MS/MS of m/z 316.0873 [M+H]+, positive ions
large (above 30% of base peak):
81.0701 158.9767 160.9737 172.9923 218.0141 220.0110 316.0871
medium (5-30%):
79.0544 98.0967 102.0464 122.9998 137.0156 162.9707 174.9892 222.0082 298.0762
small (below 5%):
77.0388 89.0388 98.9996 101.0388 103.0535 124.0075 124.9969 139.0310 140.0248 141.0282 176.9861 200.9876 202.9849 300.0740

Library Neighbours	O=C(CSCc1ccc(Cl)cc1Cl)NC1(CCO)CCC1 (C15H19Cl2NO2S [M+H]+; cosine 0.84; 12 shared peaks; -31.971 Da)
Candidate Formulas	C15H19Cl2NO2 (+2.3 ppm), C14H19ClNO3P (+2.9 ppm), C11H23ClNO3PS (-7.8 ppm), C7H16ClFN7O2P (+7.8 ppm); 58 CHNOPSFCl formulas within 10 ppm
Formula	C15H19Cl2NO2
Diagnostic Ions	77.0388 = phenyl
Smiles	O=C(CCc1ccc(Cl)cc1Cl)NC1CCC(O)CC1
Instrument	Bruker timsTOF Pro 2
Collision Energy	stepped 20/40/60 eV
Ccs	173.6
